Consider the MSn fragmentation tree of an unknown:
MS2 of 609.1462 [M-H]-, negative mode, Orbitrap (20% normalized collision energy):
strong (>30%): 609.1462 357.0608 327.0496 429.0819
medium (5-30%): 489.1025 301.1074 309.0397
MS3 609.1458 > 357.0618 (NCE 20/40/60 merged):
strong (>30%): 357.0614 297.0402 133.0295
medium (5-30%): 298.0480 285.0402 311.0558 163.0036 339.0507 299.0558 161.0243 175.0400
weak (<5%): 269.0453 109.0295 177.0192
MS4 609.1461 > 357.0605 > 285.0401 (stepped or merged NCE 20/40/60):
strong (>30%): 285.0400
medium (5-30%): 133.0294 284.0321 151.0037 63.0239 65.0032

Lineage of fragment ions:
C27H29O16- -(C9H16O8)-> C18H13O8- -(C3H4O2)-> C15H9O6-
formula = C27H30O16
np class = Shikimates and Phenylpropanoids; Flavonoids
name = 2''-O-beta-L-galactopyranosylorientin
smiles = OC1C(CO)OC(c2c(O)cc(O)c3c(=O)cc(-c4ccc(O)c(O)c4)oc23)C(OC2OC(CO)C(O)C(O)C2O)C1O
reported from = Trollius ledebouri, Cannabis sativa
